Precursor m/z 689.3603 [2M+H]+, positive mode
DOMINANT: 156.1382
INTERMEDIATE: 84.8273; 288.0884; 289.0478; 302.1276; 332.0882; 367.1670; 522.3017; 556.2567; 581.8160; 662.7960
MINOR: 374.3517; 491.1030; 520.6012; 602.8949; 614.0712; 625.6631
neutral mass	344.1770
formula	C16H28N2O4S
fragments	156.1382 C9H18NO+
smiles	O=C(NCC1CCS(=O)(=O)CC1)N1CCOCC(C2CCC2)C1
name	6-cyclobutyl-N-[(1,1-dioxo-1lambda6-thian-4-yl)methyl]-1,4-oxazepane-4-carboxamide
instrument	Bruker timsTOF Pro 2
collision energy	60 eV
ccs	248.1
